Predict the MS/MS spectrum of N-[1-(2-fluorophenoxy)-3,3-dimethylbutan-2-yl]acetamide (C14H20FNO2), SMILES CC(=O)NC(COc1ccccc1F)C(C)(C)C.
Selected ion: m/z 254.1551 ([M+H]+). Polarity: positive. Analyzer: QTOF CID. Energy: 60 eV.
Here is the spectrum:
peak_mz = [74.016, 75.024, 77.040, 85.090, 95.030, 97.046, 109.046, 125.040];
i = [16, 34, 31, 6, 100, 20, 10, 5];
ann = ["", "", "", "C5H11N+", "C6H4F+", "C6H6F+", "C7H6F+", "C7H6FO+"]
Collision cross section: 159.3
